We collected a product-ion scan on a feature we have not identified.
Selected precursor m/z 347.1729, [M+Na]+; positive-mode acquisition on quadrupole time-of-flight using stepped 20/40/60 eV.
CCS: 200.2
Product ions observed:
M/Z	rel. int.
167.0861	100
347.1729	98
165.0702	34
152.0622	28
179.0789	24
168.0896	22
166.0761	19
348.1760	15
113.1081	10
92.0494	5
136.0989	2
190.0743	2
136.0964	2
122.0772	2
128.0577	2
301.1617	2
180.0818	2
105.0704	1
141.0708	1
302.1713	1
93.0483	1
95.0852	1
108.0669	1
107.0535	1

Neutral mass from [M+Na]+: 347.1729 - 22.9892 = 324.1837 Da.
At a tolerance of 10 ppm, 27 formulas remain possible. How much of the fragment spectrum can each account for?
C20H24N2O2 -0.3 ppm, 92%
C11H26FN6O2P -0.6 ppm, 81%
C13H21FN8O +4.5 ppm, 82%
C10H25FN8OS -5.9 ppm, 73%
C16H20N8 +8.0 ppm, 92%
Explained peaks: C20H24N2O2 ties C16H20N8. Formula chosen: C20H24N2O2 (-0.3 ppm, RDBE 10).
Fragment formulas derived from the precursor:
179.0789 C7H12N2NaO2+, loss of C13H12
167.0861 C13H11+, loss of C7H13N2NaO2
165.0702 C13H9+, loss of C7H15N2NaO2
113.1081 C6H13N2+, loss of C14H11NaO2
92.0494 C6H6N+, loss of C14H18NNaO2
The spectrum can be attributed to 2-[4-(diphenylmethyl)piperazin-1-yl]propanoic acid, C20H24N2O2, CC(C(=O)O)N1CCN(C(c2ccccc2)c2ccccc2)CC1.
